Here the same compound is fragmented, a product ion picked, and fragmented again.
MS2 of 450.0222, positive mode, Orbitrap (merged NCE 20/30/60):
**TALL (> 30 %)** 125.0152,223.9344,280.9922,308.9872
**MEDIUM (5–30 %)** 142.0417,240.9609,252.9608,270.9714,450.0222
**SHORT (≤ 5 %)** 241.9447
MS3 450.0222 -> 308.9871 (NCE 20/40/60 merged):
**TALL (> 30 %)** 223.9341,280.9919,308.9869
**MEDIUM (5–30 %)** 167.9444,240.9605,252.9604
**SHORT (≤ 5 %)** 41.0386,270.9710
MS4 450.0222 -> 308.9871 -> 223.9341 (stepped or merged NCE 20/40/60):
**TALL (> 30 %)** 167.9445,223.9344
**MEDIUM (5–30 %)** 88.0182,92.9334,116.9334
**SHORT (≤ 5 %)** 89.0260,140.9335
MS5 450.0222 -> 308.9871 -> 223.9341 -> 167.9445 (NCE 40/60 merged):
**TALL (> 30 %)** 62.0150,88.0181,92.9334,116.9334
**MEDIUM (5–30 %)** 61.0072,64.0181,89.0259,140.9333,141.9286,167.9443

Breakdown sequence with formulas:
C19H18BrClN3O3+ -(C7H8ClN)-> C12H10BrN2O3+ -(C4H7NO)-> C8H3BrNO2+ -(C2O2)-> C6H3BrN+
Q: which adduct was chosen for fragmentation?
[M+H]+
Top-ranked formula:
C19H17BrClN3O3
Elucidated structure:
O=C(CCCn1c(=O)[nH]c2ccc(Br)cc2c1=O)NCc1cccc(Cl)c1
